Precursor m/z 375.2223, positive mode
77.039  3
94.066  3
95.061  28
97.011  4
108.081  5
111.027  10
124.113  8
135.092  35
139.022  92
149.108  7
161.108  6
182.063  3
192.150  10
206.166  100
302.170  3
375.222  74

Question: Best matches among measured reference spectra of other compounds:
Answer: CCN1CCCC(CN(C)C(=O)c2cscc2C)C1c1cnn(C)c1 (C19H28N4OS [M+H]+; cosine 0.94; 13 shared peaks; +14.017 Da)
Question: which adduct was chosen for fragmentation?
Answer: [M+H]+
Question: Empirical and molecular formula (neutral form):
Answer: C20H30N4OS
Question: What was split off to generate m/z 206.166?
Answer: C8H11NOS
Question: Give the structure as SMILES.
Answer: CCc1ccsc1C(=O)N(C)CC1CCCN(CC)C1c1cnn(C)c1
Question: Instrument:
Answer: Bruker timsTOF Pro 2
Question: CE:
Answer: 20/40/60 eV combined
Question: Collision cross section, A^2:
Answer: 191.5
